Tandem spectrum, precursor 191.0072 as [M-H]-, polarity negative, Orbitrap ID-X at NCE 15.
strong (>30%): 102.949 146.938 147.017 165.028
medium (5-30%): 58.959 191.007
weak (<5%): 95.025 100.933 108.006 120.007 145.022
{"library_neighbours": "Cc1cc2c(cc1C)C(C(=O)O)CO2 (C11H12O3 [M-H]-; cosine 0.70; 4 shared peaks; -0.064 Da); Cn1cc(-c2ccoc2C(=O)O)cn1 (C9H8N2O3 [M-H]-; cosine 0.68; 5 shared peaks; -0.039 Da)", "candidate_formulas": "C6H3F3N2O2 (-1.0 ppm), C7H7F2O2P (-3.6 ppm), C8H7ClF2O (-4.5 ppm), C9H2F2N2O (+5.0 ppm); 5 CHNOPSFCl formulas within 5 ppm", "formula": "C6H3F3N2O2"}
